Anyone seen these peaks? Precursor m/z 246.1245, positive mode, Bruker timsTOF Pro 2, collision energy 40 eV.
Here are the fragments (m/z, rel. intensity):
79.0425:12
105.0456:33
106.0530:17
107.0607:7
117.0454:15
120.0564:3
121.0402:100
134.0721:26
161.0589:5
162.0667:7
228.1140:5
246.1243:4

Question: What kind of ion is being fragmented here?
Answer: [M+H]+
Question: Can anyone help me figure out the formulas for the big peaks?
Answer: 134.0721 C7H8N3+; 121.0402 C6H5N2O+; 105.0456 C6H5N2+
Question: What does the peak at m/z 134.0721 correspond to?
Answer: C7H8N3+
Question: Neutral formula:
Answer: C13H15N3O2
Question: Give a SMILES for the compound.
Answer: OC1(Cc2nc(-c3ccncc3)no2)CCCC1
